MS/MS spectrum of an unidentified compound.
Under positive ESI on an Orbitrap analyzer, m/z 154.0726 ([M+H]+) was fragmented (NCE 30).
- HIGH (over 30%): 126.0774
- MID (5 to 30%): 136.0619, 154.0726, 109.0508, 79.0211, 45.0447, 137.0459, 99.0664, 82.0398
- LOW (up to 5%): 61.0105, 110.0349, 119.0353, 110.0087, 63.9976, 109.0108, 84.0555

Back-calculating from [M+H]+, 154.0726 - 1.0073 yields a neutral mass of 153.0653 Da.
Searching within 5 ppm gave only C5H7N5O (+1.7 ppm, RDBE 5), so the assignment is unambiguous.
Proposed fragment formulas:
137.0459 C5H5N4O+, loss of ammonia (H3N)
136.0619 C5H6N5+, loss of water (H2O)
126.0774 C4H8N5+, loss of carbon monoxide (CO)
119.0353 C5H3N4+, loss of H5NO
109.0508 C4H5N4+, loss of formamide (or NH3 + CO) (CH3NO)
These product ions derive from Nc1ncnc(N)c1NC=O, molecular formula C5H7N5O.
What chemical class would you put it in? Organoheterocyclic compounds > Diazines > Pyrimidines and pyrimidine derivatives
